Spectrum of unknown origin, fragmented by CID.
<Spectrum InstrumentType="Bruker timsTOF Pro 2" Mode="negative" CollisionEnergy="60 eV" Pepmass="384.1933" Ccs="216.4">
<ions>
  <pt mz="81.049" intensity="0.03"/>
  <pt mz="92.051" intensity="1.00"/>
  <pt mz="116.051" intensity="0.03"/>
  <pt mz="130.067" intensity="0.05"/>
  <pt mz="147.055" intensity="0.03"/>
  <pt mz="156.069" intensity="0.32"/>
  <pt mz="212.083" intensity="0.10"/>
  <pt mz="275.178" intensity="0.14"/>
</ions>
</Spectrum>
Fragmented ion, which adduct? [M-H]-. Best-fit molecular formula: C21H27N3O4. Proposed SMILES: c1(C)c(C(=O)O)cnn1-c1ccc(C(=O)NCC2(CCOC)CCCC2)cc1.
